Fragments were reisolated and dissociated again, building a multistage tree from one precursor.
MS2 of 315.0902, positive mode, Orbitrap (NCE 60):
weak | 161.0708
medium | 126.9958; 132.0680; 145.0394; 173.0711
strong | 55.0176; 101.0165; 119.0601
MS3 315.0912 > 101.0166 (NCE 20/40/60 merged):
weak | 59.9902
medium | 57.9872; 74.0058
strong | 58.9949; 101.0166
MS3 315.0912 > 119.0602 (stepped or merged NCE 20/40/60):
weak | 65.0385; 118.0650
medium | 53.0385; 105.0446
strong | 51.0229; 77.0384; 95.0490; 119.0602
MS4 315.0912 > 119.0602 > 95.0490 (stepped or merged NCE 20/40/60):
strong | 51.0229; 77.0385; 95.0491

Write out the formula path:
C15H15N4O2S+ -(C12H10N2O2)-> C3H5N2S+
C15H15N4O2S+ -(C8H8N2O2S)-> C7H7N2+
Adduct	[M+H]+
Formula	C15H14N4O2S
Name	4-(3-phenyl-1,2,4-oxadiazol-5-yl)-N-(1,3-thiazol-2-yl)butanamide
Smiles	O=C(CCCc1nc(-c2ccccc2)no1)Nc1nccs1
